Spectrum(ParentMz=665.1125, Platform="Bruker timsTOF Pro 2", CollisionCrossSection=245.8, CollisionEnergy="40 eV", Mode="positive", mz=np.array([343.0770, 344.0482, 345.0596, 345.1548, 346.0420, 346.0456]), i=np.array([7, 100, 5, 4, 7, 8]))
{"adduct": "[2M+Na]+", "formula": "C14H15N3O2S2", "precursor_ion": "C28H30N6NaO4S4+"}
